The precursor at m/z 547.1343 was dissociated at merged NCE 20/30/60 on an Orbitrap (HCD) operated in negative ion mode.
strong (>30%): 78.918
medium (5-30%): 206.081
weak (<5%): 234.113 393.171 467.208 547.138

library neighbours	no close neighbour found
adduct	[M-H]-
neutral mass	548.1423
formula	C28H29BrN4O3
fragments	467.208 C28H27N4O3-; 393.171 C25H21N4O-; 234.113 C13H16NO3-; 78.918 Br-
name	Zaurategrast ethyl ester
smiles	CCOC(=O)C(Cc1ccc(Nc2nccc3ccncc23)cc1)NC1=C(Br)C(=O)C12CCCCC2
